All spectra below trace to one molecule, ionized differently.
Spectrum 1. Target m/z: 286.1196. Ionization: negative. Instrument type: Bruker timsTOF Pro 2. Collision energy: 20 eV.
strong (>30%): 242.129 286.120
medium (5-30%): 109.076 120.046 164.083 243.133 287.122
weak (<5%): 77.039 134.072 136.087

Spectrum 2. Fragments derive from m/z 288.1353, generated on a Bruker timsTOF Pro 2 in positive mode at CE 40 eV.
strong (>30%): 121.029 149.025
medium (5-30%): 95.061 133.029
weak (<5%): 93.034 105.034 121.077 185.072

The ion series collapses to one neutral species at 287.1269 from 286.1196 as [M-H]-, 287.1280 from 288.1353 as [M+H]+.
1. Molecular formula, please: C15H17N3O3
2. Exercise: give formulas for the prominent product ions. from the [M-H]- precursor, 242.129 C14H16N3O-; 164.083 C8H10N3O-; 134.072 C7H8N3-; 120.046 C7H6NO-; 109.076 C6H9N2-
3. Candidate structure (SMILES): C(=O)(NCCCc1cnn(C)c1)c1cccc(C(=O)O)c1
